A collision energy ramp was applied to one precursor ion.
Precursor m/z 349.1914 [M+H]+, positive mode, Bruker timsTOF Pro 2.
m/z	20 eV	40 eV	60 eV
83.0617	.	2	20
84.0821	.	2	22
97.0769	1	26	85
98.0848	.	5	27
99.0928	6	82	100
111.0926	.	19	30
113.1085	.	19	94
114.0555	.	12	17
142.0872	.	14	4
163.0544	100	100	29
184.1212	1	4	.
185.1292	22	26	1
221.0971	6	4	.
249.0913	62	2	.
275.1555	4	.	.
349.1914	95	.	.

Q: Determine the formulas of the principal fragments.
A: 249.0913 C9H17N2O4S+, 185.1292 C9H17N2O2+, 142.0872 C7H12NO2+, 114.0555 C5H8NO2+, 113.1085 C6H13N2+, 111.0926 C6H11N2+, 99.0928 C5H11N2+, 98.0848 C5H10N2+
Q: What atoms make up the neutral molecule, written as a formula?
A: C14H28N4O4S
Q: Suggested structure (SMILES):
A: CCOC(=O)C(C)N1CCN(S(=O)(=O)N2CCN(C)CC2)CC1
